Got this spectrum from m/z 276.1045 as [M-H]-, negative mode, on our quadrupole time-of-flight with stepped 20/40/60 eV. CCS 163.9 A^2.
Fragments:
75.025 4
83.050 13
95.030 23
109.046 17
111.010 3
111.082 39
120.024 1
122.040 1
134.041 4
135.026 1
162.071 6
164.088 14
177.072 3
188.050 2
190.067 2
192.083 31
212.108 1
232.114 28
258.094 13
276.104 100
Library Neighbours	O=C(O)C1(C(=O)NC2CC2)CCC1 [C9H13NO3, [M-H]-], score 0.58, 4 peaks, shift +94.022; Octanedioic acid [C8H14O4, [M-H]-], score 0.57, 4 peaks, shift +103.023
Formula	C15H16FNO3
Precursor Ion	C15H15FNO3-
Neutral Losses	H2O (water) to 258.094, CO2 (carbon dioxide) to 232.114
Groups	carboxylic acid; amide; benzene ring; aryl fluoride
Smiles	O=C(O)C1CC1C(=O)N(Cc1cccc(F)c1)C1CC1
